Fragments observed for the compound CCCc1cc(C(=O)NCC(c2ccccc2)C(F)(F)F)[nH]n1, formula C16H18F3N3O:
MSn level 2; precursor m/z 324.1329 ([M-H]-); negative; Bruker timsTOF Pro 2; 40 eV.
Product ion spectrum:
tall: m/z 109.0775 [C6H9N2-], 134.0720 [C7H8N3-], 152.0824 [C7H10N3O-], 164.0824 [C8H10N3O-]
medium: m/z 81.0458 [C4H5N2-], 105.0340, 139.0357 [C8H5F2-], 141.0444, 222.0662, 236.1187 [C15H14N3-], 249.0896, 264.1144 [C16H14N3O-]
short: m/z 80.0389, 106.0656, 137.0705 [C7H9N2O-], 195.0582 [C12H7N2O-]
CCS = 244.1
